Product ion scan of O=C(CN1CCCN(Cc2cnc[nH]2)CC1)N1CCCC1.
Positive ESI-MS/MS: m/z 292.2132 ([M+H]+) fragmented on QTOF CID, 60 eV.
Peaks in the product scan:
ProductMz,RelativeIntensity
70.0656,60
81.0453,1000
82.0656,118
83.0606,47
84.0813,279
85.0765,46
95.0607,60
96.0812,61
97.0773,49
109.0770,51
112.1000,149
113.1081,315
